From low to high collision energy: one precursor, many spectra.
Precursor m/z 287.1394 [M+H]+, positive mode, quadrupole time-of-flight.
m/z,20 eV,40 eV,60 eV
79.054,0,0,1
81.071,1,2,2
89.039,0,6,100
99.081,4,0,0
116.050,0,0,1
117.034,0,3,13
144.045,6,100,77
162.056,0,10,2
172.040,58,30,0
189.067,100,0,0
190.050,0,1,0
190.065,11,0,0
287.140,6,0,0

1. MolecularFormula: C16H18N2O3
2. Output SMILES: CC1(NC(=O)c2cc3ccccc3c(=O)[nH]2)CCOCC1
